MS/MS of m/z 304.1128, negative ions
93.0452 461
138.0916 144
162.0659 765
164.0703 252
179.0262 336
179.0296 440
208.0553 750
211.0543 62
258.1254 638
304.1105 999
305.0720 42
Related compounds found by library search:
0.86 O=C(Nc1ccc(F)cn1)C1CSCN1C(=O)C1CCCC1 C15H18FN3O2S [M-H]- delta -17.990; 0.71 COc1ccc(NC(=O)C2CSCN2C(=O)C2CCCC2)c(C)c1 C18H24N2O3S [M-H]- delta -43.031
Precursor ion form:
[M-H]-
MolecularFormula:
C15H19N3O2S
Precursor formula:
C15H18N3O2S-
Write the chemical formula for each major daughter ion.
258.1254 C14H16N3O2-, 208.0553 C9H10N3OS-, 164.0703 C9H10NO2-, 162.0659 C8H8N3O-, 93.0452 C5H5N2-
Which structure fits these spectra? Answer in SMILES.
C(=O)(C1CCCC1)N1CSCC1C(=O)Nc1ccccn1
MS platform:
Bruker timsTOF Pro 2
CE:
20 eV
CCS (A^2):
173.2
